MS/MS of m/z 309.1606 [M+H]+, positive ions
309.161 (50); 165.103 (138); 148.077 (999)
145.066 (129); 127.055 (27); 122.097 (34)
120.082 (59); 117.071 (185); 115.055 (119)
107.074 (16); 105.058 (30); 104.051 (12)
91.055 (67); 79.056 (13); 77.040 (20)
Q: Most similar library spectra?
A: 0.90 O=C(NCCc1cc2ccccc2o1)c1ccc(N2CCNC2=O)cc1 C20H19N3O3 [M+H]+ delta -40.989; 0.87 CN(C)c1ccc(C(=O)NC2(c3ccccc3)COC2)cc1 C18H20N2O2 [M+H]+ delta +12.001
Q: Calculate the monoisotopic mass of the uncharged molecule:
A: 308.1525
Q: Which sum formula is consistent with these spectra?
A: C19H20N2O2
Q: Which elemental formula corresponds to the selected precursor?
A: C19H21N2O2+
Q: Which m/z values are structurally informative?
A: 77.040 = phenyl
Q: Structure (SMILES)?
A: C(CNC(=O)c1ccc(N(C)C)cc1)c1cc2ccccc2o1
Q: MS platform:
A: Bruker timsTOF Pro 2
Q: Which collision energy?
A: stepped 20/40/60 eV
Q: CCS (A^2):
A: 177.1
